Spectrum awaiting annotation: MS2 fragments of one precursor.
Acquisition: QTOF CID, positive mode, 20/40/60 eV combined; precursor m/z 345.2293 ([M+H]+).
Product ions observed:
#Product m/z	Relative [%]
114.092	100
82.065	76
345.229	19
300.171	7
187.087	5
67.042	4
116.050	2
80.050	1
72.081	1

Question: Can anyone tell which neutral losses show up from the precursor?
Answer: C2H7N (dimethylamine or ethylamine) to 300.171
Question: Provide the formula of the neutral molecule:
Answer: C19H28N4O2
Question: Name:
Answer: (2S,4S)-N-[(3-cyanophenyl)methyl]-N-[2-(dimethylamino)ethyl]-4-methoxy-1-methylpyrrolidine-2-carboxamide
Question: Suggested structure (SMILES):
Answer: COC1CC(C(=O)N(CCN(C)C)Cc2cccc(C#N)c2)N(C)C1
